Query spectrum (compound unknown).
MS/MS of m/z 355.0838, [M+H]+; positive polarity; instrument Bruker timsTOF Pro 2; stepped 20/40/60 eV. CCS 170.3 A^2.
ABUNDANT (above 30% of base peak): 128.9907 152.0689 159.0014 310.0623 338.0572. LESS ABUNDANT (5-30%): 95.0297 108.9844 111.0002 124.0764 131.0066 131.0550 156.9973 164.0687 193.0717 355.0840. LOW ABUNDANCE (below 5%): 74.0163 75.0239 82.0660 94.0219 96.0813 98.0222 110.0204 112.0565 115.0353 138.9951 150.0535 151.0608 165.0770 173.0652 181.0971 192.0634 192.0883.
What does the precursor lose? H3N (ammonia) to 338.0572; CH3NO (formamide (or NH3 + CO)) to 310.0623
What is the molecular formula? C14H15ClF4N2O2
2D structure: NC1CCC(C(F)(F)F)N(C(=O)COc2ccc(F)cc2Cl)C1
